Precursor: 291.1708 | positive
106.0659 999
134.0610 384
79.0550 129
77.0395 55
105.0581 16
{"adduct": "[M+H]+", "neutral_mass": "290.1630", "formula": "C16H22N2O3", "groups": "amide; alcohol", "smiles": "C1CC2(CCO1)C(O)CC2NC(=O)c1cc[nH]c1C1CC1", "instrument": "Bruker timsTOF Pro 2", "collision_energy": "40 eV"}
